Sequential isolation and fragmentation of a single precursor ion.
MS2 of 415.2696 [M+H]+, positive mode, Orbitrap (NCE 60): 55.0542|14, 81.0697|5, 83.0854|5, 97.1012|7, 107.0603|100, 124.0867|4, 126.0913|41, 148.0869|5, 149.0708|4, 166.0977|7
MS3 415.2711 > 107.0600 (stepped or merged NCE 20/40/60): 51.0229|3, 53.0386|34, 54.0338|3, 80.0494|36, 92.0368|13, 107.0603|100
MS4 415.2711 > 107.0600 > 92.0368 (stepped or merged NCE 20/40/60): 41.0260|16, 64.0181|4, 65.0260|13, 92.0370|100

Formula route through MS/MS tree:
C23H35N4O3+ -(C17H28N2O3)-> C6H7N2+ -(CH3)-> C5H4N2+
- What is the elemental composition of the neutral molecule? C23H34N4O3
- Compound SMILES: N(Cc1ccc(NC(C)=O)nc1)C(=O)C1CCC(NC(=O)CC2CCCCC2)CC1
